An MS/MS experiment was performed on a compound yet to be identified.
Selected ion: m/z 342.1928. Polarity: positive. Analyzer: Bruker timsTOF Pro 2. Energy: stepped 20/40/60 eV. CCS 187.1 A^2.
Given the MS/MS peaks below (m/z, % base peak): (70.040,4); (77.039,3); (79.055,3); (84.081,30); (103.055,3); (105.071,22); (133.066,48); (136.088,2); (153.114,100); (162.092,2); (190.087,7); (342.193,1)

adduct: [M+H]+
formula: C18H23N5O2
smiles: Cc1cc(C)cc(C(=O)NCC(=O)N2CCCCC2c2nc[nH]n2)c1
